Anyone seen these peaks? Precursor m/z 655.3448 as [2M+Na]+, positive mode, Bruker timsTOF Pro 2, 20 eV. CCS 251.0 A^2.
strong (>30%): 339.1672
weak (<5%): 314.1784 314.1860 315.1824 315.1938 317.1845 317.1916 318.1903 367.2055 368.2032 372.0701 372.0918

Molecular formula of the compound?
C18H24N2O3
Peak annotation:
339.1672 C18H24N2NaO3+
Compute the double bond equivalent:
8
